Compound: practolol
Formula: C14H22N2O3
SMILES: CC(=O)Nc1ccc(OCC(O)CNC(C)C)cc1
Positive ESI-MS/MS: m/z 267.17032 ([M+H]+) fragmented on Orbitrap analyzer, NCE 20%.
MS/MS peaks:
267.17087 -> 100 <C14H23N2O3+>; 249.16045 -> 2 <C14H21N2O2+>; 225.12384 -> 25 <C11H17N2O3+>; 190.08661 -> 43 <C11H12NO2+>; 178.08670 -> 8 <C10H12NO2+>; 164.07079 -> 4 <C9H10NO2+>; 148.07585 -> 8 <C9H10NO+>; 116.10715 -> 15 <C6H14NO+>; 98.09649 -> 8 <C6H12N+>; 74.06010 -> 8 <C3H8NO+>; 72.08082 -> 13 <C4H10N+>; 58.06521 -> 4 <C3H8N+>; 56.04956 -> 6 <C3H6N+>
